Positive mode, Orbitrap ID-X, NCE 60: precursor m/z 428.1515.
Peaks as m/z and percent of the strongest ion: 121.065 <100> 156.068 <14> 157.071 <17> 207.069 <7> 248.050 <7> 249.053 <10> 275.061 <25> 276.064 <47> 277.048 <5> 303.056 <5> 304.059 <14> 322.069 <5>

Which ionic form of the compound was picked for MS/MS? [M+H]+. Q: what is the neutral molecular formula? C23H25NO5S. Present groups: amide; methoxy; benzene ring; thiophene. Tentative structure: COc1ccc(CN(C(=O)Cc2cccs2)c2cc(OC)c(OC)c(OC)c2)cc1. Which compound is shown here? VII-31.
